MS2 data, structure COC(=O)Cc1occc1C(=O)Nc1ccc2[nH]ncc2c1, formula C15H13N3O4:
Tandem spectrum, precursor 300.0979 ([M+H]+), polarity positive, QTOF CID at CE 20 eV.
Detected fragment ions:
intense, 30-100%: 300.098 [C15H14N3O4+] 240.077 [C13H10N3O2+] 139.039 [C7H7O3+]
moderate, 5-30%: 268.072 [C14H10N3O3+] 172.051 167.034 [C8H7O4+] 134.072 [C7H8N3+]
faint, 0-5%: 282.088 [C15H12N3O3+] 109.029 [C6H5O2+]
CCS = 176.2
